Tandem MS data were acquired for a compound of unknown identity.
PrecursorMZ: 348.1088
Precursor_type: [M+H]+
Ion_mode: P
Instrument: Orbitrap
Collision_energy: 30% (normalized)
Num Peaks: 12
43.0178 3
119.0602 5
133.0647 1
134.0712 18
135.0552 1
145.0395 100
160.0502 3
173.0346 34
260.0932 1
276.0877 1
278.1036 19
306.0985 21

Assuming [M+H]+, subtracting the adduct gives 348.1088 - 1.0073 = 347.1015 Da for the neutral.
With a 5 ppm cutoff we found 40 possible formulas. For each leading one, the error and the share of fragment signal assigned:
C18H13N5O3 -0.9 ppm, 100%
C12H14N9O2P +2.1 ppm, 100%
C13H13F4N5O2 +2.8 ppm, 100%
Tie-break: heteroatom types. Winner C18H13N5O3 (-0.9 ppm, RDBE 15); runner-up C12H14N9O2P needs more element kinds.
Proposed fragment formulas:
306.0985 C16H12N5O2+, loss of C2H2O
173.0346 C9H5N2O2+, loss of C9H9N3O
145.0395 C8H5N2O+, loss of C10H9N3O2
134.0712 C7H8N3+, loss of C11H6N2O3
119.0602 C7H7N2+, loss of C11H7N3O3
Correct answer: Cc1nc(-c2cccc(NC(=O)c3ccc(-c4ncon4)cc3)c2)no1 with formula C18H13N5O3
